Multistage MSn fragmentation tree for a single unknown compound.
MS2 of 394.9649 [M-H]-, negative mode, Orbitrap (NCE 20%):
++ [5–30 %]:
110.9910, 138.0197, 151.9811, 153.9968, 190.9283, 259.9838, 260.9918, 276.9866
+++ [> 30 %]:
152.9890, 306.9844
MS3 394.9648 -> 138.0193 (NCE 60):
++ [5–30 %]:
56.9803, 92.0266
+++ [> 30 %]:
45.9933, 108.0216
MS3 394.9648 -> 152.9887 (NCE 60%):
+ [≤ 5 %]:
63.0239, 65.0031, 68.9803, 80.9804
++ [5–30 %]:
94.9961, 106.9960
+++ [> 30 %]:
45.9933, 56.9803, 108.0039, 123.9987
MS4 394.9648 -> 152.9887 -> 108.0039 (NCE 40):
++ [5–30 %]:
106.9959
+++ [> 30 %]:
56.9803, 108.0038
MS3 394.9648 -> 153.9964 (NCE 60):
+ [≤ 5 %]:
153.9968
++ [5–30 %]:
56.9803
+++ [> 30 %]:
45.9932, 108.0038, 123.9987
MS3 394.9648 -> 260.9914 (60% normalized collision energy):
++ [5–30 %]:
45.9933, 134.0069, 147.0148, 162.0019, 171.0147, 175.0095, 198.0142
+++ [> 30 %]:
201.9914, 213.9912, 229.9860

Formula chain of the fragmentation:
C14H7N2O8S2- -(C8H3NO5S2)-> C6H4NO3-
C14H7N2O8S2- -(C8H4NO6S)-> C6H3NO2S-
C14H7N2O8S2- -(C8H3NO6S)-> C6H4NO2S-
Question: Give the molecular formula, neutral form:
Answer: C14H8N2O8S2
Question: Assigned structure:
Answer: O=C(O)c1cc(SSc2ccc([N+](=O)[O-])c(C(=O)O)c2)ccc1[N+](=O)[O-]
